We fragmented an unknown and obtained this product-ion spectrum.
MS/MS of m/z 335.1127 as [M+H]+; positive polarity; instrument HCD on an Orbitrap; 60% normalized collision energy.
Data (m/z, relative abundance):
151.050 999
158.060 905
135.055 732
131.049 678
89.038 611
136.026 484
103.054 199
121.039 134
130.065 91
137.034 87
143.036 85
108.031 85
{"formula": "C18H14N4O3", "smiles": "COc1ccc(-c2noc(-c3cc4ccccc4c(=O)n3C)n2)cn1"}
